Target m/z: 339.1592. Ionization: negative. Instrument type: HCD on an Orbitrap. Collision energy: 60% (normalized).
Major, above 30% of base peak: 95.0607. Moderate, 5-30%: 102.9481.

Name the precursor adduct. [M+Cl]-. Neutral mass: 304.1899. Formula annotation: C16H24N4O2. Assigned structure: CCc1cc(=O)n(CC(=O)NCCC2=CCCCC2)c(N)n1.
